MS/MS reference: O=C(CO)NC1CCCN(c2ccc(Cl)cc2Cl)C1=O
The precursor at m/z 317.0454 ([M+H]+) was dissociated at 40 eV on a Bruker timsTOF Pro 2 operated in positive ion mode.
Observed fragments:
strong (>30%): 214.0195
medium (5-30%): 171.9725 173.9879 241.0301
weak (<5%): 70.0661 164.0269 259.0405
